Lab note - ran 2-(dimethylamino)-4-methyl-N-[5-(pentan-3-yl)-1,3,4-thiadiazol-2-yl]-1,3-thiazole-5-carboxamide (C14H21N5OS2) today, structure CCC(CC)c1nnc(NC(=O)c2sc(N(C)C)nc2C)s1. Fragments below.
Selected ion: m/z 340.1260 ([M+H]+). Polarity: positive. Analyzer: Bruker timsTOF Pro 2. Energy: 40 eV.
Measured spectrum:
moderate (5–30 %): m/z 100.0224	128.0410	198.0701	270.0735
major (> 30 %): m/z 88.0224	141.0486	143.0643	169.0434
